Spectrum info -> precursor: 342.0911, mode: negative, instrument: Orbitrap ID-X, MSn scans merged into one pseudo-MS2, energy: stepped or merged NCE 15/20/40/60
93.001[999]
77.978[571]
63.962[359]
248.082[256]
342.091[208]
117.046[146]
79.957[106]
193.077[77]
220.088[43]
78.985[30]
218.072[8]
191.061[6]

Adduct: [M-H]-
Neutral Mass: 343.0991
Formula: C17H17N3O3S
Fragments: 93.001 C2H5O2S-, 77.978 CH2O2S-, 63.962 O2S-
Smiles: CS(=O)(=O)CC(=O)NCc1ccc(-n2cnc3ccccc32)cc1
